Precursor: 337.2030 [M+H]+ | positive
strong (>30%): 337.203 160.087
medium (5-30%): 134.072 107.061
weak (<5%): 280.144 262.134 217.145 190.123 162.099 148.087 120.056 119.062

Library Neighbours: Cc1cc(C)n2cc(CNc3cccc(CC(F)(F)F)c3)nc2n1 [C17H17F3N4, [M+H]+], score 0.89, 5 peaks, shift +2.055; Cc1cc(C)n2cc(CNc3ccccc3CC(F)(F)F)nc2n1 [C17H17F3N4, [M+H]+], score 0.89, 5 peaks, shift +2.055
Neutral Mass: 336.1950
Formula: C20H24N4O
Groups: tertiary amine, benzene ring, morpholine, imidazole, pyrimidine
Smiles: Cc1cc(C)n2cc(CN3CC(C)OC(c4ccccc4)C3)nc2n1
Instrument: Bruker timsTOF Pro 2
Collision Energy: 20/40/60 eV combined
Ccs: 190.0
